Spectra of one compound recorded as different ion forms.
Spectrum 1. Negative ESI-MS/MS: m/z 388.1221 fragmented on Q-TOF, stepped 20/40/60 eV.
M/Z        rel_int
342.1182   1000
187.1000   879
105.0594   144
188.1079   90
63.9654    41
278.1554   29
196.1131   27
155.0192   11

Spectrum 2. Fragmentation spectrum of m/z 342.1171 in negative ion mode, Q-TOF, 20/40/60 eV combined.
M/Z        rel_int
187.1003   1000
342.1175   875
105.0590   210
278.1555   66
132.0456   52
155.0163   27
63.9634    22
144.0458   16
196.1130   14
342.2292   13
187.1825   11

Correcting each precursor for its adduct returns 343.1239 from 388.1221 as [M+HCOO]-, 343.1244 from 342.1171 as [M-H]-.
Question: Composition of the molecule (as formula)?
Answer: C19H21NO3S
Question: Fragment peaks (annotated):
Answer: from the [M+HCOO]- precursor, 342.1182 C19H20NO3S-, 188.1079 C12H14NO-, 105.0594 C7H7N-
Question: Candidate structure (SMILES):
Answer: CC1CC1C(=O)Nc1cccc(CS(=O)(=O)Cc2ccccc2)c1
